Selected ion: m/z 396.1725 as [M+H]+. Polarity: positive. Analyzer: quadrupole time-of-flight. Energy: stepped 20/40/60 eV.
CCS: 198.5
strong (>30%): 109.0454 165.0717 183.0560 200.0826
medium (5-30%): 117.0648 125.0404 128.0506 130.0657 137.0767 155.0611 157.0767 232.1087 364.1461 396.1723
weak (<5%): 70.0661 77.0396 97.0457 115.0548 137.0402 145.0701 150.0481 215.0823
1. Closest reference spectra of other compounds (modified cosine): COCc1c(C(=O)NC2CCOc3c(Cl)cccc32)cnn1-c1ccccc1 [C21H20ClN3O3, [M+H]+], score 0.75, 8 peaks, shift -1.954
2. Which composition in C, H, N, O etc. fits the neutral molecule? C22H22FN3O3
3. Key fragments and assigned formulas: 364.1461 C21H19FN3O2+, 165.0717 C10H10FO+, 137.0767 C9H10F+, 125.0404 C7H6FO+, 109.0454 C7H6F+
4. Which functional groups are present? amide; methoxy; benzene ring; pyrazole; aryl fluoride
5. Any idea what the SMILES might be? COCc1c(C(=O)NC2CCCOc3cc(F)ccc32)cnn1-c1ccccc1
